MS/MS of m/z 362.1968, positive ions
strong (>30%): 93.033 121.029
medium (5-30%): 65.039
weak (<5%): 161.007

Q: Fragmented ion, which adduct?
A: [M+H]+
Q: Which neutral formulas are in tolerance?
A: C20H27NO5 (+1.7 ppm), C10H25F2N7O5 (+2.8 ppm), C12H30Cl2FN7 (-7.9 ppm); 44 CHNOPSFCl formulas within 10 ppm
Q: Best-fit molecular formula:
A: C20H27NO5
Q: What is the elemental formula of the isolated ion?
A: C20H28NO5+
Q: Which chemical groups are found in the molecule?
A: carboxylic acid; amide; benzene ring
Q: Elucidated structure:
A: O=C(O)CN(C(=O)c1cccc(OC2CCCCC2)c1)C1CCOCC1
Q: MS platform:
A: Bruker timsTOF Pro 2
Q: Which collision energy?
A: 60 eV
Q: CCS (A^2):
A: 193.1
